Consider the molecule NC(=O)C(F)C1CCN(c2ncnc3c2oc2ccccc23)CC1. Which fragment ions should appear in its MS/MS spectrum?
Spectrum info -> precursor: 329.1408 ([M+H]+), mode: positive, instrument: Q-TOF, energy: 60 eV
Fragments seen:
30-100%: 170.049 / 186.067 / 198.067 | 5-30%: 169.040 / 185.067 / 212.083 / 224.082 / 282.124
Ion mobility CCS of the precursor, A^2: 177.4
